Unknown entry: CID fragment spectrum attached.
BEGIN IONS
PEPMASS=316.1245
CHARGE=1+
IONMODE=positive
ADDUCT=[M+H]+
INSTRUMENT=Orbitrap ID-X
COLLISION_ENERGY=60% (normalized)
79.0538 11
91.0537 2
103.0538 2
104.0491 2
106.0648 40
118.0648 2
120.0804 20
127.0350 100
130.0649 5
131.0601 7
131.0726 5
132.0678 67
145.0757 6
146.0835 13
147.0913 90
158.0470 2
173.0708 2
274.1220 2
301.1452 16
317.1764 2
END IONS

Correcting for [M+H]+, the parent compound comes out at 316.1245 - 1.0073 = 315.1172 Da.
Accurate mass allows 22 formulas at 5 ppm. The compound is C17H15F2N3O (-3.5 ppm, 11 rings plus double bonds).
Going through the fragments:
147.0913 C9H11N2+, loss of C8H5F2NO
146.0835 C9H10N2+, loss of C8H6F2NO
145.0757 C9H9N2+, loss of C8H7F2NO
132.0678 C8H8N2+, loss of C9H8F2NO
131.0726 C9H9N+, loss of C8H7F2N2O
131.0601 C8H7N2+, loss of C9H9F2NO
130.0649 C9H8N+, loss of C8H8F2N2O
127.0350 C7H5F2+, loss of C10H11N3O
106.0648 C7H8N+, loss of C10H8F2N2O
The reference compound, Cn1cc(NC(=O)NCc2c(F)cccc2F)c2ccccc21, has the formula C17H15F2N3O.
